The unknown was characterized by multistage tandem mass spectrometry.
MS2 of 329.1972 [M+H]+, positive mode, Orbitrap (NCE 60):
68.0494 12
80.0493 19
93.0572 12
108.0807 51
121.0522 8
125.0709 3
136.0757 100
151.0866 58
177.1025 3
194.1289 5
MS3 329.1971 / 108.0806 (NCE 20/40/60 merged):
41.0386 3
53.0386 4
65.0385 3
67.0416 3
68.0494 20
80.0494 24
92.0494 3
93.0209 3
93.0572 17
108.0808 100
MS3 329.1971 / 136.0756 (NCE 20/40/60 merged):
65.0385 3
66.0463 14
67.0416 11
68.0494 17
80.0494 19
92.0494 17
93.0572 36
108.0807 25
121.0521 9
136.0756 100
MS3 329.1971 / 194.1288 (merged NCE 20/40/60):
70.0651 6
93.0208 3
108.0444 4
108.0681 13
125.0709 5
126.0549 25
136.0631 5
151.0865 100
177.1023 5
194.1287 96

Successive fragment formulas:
C18H25N4O2+, minus C11H15N3O2 gives C7H10N+
C18H25N4O2+, minus C10H15N3O gives C8H10NO+
C18H25N4O2+, minus C8H9NO gives C10H16N3O+
Empirical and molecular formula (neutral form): C18H24N4O2
Predicted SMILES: COc1ccnc(N2CCN(C(=O)c3cc[nH]c3C(C)C)CC2)c1
